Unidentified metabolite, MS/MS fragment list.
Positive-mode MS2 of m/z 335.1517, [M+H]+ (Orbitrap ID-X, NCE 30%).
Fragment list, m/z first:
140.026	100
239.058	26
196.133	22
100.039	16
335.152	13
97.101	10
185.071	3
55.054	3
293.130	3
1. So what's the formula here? C18H23ClN2O2
2. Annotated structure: CC1CCC(NC(=O)C2CC(=O)N(c3ccc(Cl)cc3)C2)CC1
